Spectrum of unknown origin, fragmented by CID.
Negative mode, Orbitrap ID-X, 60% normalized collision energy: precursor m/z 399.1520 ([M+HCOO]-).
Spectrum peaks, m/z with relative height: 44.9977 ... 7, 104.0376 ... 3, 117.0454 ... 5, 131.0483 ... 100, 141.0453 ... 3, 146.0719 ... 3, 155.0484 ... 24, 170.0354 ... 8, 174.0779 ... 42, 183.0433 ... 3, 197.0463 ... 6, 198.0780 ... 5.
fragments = 174.0779 C8H8N5-; 170.0354 C9H4N3O-; 131.0483 C7H5N3-
formula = C16H18N8O2
groups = amide, benzene ring
smiles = O=C(Nc1cccc(-c2nnnn2C)c1)c1cn(CC2(C)COC2)nn1
